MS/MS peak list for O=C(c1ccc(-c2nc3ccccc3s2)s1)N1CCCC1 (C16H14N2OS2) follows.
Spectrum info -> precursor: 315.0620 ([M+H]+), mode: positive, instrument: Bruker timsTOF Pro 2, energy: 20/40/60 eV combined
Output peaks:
98.060/3 <C5H8NO+>; 109.011/3; 172.022/12; 215.994/35 <C11H6NS2+>; 218.010/6 <C11H8NS2+>; 243.989/45 <C12H6NOS2+>; 315.063/100 <C16H15N2OS2+>
